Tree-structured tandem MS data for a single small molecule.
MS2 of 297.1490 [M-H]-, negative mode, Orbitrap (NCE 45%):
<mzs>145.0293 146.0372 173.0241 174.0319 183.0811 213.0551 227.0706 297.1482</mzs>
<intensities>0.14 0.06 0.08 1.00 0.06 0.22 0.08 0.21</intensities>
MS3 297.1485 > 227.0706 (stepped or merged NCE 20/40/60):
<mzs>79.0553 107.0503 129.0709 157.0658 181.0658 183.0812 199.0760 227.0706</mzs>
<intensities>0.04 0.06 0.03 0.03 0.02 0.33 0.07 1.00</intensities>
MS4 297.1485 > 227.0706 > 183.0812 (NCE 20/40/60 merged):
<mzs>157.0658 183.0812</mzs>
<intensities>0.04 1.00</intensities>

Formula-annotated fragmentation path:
C19H21O3- -(C5H10)-> C14H11O3- -(CO2)-> C13H11O-
- Elemental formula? C19H22O3
- Pathway/superclass/class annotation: Shikimates and Phenylpropanoids / Coumarins
- SMILES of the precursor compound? CC(C)=CCCC(C)=CCc1c(O)ccc2ccc(=O)oc12
- Name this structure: 8-geranylumbelliferone
- Natural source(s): Atalantia buxifolia, Boronia lanceolata, Boronia inornata
